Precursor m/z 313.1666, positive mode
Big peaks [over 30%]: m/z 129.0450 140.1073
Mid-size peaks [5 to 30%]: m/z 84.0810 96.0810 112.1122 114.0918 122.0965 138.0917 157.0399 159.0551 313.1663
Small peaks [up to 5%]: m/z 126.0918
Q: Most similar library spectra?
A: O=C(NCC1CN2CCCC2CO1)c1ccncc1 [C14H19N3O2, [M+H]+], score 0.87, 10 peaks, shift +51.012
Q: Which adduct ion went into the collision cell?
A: [M+H]+
Q: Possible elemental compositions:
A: C17H20N4O2 (+2.2 ppm), C11H22F2N4O4 (-5.1 ppm), C10H17FN10O (+7.2 ppm); 31 CHNOPSFCl formulas within 10 ppm
Q: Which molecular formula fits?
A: C17H20N4O2
Q: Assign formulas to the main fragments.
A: 159.0551 C9H7N2O+, 140.1073 C8H14NO+, 138.0917 C8H12NO+, 129.0450 C8H5N2+, 114.0918 C6H12NO+, 112.1122 C7H14N+, 96.0810 C6H10N+, 84.0810 C5H10N+
Q: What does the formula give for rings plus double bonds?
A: 10
Q: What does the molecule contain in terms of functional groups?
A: amide; tertiary amine; benzene ring; morpholine; pyrrolidine
Q: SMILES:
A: N12CCCC1COC(CNC(=O)c1cnc3ccccc3n1)C2
Q: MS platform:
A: Bruker timsTOF Pro 2
Q: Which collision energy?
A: 40 eV
Q: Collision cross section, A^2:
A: 181.8
